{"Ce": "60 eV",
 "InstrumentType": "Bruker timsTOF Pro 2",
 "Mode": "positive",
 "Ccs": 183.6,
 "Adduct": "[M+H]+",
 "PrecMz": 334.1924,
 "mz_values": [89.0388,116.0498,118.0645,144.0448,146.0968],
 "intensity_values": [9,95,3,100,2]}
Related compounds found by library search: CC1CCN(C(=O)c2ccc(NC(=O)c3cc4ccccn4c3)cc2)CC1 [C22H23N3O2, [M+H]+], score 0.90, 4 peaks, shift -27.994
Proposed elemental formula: C21H23N3O
Parent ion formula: C21H24N3O+
Structure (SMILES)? O=C(NCCCN1CCc2ccccc2C1)c1ccc2cc[nH]c2c1
